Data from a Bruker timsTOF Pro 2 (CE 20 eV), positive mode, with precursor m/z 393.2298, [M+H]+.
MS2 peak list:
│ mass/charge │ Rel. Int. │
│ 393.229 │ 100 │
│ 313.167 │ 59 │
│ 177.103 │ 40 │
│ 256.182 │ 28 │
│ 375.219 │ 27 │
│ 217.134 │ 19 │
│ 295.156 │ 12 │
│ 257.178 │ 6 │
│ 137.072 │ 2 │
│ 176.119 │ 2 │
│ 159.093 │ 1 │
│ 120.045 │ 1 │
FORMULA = C23H28N4O2
GROUPS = amide, pyridine, piperazine
SMILES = Cc1cccc(C(=O)N2CC3(CCCC3)N(C(=O)c3cccc(C)n3)CC2C)n1
